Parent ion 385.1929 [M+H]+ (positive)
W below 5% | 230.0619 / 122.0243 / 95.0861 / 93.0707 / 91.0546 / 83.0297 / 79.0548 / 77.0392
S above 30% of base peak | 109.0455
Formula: C22H25FN2O3
Fragments: 109.0455 C7H6F+; 95.0861 C7H11+
Smiles: c1cnc(OCc2ccccc2F)c(C(=O)NC2CCOC3(CCCC3)C2)c1
Instrument: Bruker timsTOF Pro 2
Collision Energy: 60 eV
Ccs: 189.3
